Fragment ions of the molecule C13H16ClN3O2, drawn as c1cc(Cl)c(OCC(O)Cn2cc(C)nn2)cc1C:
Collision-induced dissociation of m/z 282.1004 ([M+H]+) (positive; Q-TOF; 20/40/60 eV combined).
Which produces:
strong (>30%): 140.082 [C6H10N3O+] 84.056 [C3H6N3+]
medium (5-30%): 181.042 [C10H10ClO+] 146.073 145.066 [C10H9O+] 131.050 [C9H7O+] 115.055 [C9H7+] 91.055 [C7H7+]
Collision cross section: 160.6
